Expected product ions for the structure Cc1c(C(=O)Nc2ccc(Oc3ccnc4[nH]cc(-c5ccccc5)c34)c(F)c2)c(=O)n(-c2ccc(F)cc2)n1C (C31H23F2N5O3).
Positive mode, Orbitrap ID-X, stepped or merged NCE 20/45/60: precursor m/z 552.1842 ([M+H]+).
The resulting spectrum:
above 30% of base peak: 251.0832. 5-30%: 56.0493 124.0556 165.0824 193.0762 194.0841 233.0727 299.1066 319.1127 320.1204 552.1851. below 5%: 209.0714.
